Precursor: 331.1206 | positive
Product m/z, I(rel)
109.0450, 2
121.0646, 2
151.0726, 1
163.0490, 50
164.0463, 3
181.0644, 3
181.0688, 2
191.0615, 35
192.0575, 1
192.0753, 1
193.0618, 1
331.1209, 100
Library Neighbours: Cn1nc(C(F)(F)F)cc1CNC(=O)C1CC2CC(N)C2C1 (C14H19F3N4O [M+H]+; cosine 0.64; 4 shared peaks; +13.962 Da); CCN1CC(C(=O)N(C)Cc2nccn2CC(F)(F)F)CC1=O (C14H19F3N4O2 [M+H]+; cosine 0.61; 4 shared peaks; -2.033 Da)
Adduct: [M+Na]+
Candidate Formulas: C14H20N4O2S (+2.2 ppm), C14H17FN4O3 (+9.4 ppm), C18H22ClFO (-9.5 ppm); 34 CHNOPSFCl formulas within 10 ppm
Formula: C14H20N4O2S
Fragments: 191.0615 C8H12N2NaS+; 163.0490 C6H8N2NaO2+
Smiles: Cc1csc(C(NC(=O)NC2CCN(C)C2=O)C2CC2)n1
Instrument: Bruker timsTOF Pro 2
Collision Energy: 20/40/60 eV combined
Ccs: 174.4
